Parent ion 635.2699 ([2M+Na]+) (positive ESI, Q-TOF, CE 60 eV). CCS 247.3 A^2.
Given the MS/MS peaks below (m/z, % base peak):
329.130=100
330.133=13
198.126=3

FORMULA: C16H22N2O2S
FRAGMENTS: 198.126 C12H17NNa+
SMILES: C1CCC(c2cc(C)cc(C)c2)N1C(=O)CSCC(N)=O
